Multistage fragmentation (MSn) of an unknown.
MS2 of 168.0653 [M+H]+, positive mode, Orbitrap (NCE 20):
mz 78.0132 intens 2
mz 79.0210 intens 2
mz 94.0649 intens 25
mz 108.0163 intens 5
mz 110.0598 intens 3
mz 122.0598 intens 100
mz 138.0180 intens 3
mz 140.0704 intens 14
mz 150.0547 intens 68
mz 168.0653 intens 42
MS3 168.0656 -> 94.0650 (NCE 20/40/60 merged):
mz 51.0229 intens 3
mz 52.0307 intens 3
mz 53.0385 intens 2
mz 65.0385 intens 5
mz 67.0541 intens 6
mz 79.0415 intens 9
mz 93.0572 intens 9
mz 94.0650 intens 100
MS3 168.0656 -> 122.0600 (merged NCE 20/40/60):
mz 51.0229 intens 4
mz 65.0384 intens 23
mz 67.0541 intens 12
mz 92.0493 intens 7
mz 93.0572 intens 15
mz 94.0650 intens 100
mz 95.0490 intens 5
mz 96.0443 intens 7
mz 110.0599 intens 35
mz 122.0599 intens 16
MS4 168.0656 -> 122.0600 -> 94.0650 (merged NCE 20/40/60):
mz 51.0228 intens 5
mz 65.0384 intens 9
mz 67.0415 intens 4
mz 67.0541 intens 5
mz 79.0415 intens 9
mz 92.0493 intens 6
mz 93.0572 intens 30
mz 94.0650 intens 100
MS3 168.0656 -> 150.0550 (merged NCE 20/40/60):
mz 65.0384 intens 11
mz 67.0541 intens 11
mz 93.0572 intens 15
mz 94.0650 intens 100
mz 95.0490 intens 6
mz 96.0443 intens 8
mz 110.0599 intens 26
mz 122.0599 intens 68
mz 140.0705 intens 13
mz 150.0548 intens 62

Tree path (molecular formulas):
C8H10NO3+ -(C2H2O3)-> C6H8N+
C8H10NO3+ -(CH2O2)-> C7H8NO+ -(CO)-> C6H8N+
C8H10NO3+ -(H2O)-> C8H8NO2+
- What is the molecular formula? C8H9NO3
- Suggested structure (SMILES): Cc1ccn(CC(=O)O)c(=O)c1
